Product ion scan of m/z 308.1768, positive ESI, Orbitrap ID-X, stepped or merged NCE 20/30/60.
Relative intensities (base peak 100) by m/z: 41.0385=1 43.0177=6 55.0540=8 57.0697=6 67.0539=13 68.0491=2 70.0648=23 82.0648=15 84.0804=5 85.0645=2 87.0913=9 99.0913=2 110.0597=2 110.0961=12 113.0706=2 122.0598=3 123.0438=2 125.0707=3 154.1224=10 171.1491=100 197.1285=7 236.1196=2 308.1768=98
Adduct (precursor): [M+H]+
Exact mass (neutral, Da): 307.1696
Q: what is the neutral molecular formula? C16H22FN3O2
What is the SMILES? O=C(Nc1ccccc1F)NC1CCN(C2CCOCC2)C1
